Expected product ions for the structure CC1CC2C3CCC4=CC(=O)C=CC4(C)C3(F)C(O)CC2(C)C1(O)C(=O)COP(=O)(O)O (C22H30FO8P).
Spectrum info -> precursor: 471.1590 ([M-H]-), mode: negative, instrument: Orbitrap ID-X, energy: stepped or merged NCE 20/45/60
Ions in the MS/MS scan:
(471.157 96)
(138.980 3)
(96.969 46)
(78.959 100)
